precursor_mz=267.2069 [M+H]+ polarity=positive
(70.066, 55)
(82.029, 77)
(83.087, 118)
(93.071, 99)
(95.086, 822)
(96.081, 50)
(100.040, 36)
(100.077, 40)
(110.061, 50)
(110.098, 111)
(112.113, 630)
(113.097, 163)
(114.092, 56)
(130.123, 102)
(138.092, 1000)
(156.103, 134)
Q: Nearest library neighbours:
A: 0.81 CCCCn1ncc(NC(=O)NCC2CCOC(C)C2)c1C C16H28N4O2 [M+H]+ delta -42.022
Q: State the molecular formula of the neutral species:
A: C15H26N2O2
Q: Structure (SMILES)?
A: CC1(C)CN(C(=O)NCC2=CCCCC2)CCC1O
Q: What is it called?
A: N-[(cyclohex-1-en-1-yl)methyl]-4-hydroxy-3,3-dimethylpiperidine-1-carboxamide
Q: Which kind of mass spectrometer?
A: Bruker timsTOF Pro 2
Q: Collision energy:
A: 40 eV
Q: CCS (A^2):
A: 166.6
